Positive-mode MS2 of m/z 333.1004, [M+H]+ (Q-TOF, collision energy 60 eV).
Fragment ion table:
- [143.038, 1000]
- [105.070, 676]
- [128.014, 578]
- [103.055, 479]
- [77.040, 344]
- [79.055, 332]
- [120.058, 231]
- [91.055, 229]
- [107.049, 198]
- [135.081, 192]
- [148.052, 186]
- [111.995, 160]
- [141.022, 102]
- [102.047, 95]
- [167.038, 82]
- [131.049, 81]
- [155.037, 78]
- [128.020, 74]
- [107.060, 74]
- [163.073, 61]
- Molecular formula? C17H17ClN2O3
- Contained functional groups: amide, methoxy, benzene ring, pyridine, aryl chloride
- Known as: N-(5-chloropyridin-2-yl)-6-methoxy-N-methyl-3,4-dihydro-2H-1-benzopyran-3-carboxamide
- Candidate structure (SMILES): C(=O)(C1COc2ccc(OC)cc2C1)N(C)c1ccc(Cl)cn1
